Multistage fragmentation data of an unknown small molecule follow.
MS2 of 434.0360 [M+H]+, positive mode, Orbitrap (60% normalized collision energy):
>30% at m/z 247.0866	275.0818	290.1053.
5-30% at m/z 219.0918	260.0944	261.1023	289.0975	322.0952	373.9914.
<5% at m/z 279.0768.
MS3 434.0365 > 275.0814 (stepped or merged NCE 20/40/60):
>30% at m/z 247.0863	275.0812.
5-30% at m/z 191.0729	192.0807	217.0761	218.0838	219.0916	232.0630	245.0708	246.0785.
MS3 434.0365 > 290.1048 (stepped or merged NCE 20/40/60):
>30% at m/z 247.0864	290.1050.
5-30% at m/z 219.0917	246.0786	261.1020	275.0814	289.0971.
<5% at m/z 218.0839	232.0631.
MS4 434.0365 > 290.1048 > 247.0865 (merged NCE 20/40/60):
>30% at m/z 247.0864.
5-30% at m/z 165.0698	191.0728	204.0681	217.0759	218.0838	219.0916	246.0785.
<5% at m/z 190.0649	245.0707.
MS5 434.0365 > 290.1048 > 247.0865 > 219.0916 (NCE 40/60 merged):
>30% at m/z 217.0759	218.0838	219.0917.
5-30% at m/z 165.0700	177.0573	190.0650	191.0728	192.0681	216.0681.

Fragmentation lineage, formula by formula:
C18H17IN3O2+ -(CH6IN)-> C17H11N2O2+
C18H17IN3O2+ -(H3IN)-> C18H14N2O2+ -(C2H3O)-> C16H11N2O+ -(CO)-> C15H11N2+
{"formula": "C18H16IN3O2", "smiles": "COc1cccc(Nc2c(C(N)=O)cnc3c(C)cc(I)cc23)c1"}
